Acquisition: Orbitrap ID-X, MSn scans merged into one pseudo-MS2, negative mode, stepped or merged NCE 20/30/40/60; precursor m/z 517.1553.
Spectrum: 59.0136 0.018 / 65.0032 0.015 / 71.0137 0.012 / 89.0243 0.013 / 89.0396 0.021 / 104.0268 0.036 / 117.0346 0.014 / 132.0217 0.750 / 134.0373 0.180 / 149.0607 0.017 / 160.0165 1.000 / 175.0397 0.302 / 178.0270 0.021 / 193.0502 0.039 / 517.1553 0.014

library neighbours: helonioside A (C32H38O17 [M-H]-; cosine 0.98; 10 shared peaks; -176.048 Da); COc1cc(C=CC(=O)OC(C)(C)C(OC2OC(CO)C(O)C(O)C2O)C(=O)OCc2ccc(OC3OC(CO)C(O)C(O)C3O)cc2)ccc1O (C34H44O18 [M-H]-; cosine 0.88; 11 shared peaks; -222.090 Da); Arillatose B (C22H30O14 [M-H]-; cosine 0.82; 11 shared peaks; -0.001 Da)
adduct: [M-H]-
formula: C22H30O14
precursor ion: C22H29O14-
class: Cinnamic acids and derivatives / Hydroxycinnamic acids and derivatives
smiles: COc1cc(C=CC(=O)OC2C(O)C(CO)OC2(CO)OC2OC(CO)C(O)C(O)C2O)ccc1O
name: Sibiricose A5
reported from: Polygala tenuifolia, Polygala sibirica, Polygala arillata
